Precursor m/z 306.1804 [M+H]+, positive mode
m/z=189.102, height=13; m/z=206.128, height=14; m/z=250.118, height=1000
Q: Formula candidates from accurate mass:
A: C10H24N7O2P (+0.7 ppm), C16H23N3O3 (-2.7 ppm), C9H23N9OS (-4.9 ppm); 8 CHNOPSFCl formulas within 5 ppm
Q: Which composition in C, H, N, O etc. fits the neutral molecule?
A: C16H23N3O3
Q: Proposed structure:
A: CC(C)(C)OC(=O)N1CC(Cn2nc(C3CC3)ccc2=O)C1
Q: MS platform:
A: Orbitrap ID-X
Q: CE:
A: NCE 15%
